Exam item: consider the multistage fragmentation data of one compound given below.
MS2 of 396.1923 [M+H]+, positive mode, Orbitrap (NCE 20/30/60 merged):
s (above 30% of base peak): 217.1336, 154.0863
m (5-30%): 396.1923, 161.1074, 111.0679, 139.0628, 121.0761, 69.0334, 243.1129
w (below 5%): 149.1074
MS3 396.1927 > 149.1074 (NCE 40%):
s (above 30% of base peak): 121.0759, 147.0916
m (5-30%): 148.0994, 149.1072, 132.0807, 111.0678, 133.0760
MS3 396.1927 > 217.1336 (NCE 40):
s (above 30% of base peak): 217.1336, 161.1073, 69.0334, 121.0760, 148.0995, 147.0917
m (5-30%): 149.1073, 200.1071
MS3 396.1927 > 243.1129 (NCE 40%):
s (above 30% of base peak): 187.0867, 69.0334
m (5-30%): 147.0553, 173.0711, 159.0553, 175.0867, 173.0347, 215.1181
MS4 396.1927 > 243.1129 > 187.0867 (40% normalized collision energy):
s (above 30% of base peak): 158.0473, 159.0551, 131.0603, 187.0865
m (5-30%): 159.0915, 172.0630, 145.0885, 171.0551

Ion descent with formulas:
C22H26N3O4+ -(C13H13NO4)-> C9H13N2+
C22H26N3O4+ -(C9H9NO3)-> C13H17N2O+
C22H26N3O4+ -(C8H11NO2)-> C14H15N2O2+ -(C3H4O)-> C11H11N2O+
{"formula": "C22H25N3O4", "smiles": "COc1cc(NC(=O)Nc2ccc3c(c2)CCCN3C(=O)C2CC2)cc(OC)c1"}
